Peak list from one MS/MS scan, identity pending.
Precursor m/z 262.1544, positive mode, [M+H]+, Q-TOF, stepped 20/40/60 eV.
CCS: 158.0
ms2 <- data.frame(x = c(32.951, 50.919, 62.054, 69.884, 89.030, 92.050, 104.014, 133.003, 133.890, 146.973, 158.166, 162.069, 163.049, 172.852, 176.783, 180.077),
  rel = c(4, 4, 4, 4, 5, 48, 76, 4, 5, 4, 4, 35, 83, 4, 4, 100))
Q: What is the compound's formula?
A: C14H19N3O2
Q: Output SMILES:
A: CC(N(C)C(=O)c1cccc(C(N)=O)n1)C1(C)CC1
